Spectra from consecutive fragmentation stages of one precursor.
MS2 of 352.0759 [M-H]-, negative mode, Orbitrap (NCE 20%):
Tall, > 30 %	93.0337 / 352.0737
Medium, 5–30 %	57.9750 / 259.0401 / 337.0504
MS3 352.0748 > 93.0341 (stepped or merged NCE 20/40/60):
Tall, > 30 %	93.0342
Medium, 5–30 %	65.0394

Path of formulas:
C18H14N3O3S- -(C12H9N3O2S)-> C6H5O-
{"formula": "C18H15N3O3S", "smiles": "COc1ccc(O)c(-c2csc3nc(COc4ccccc4)nn23)c1"}
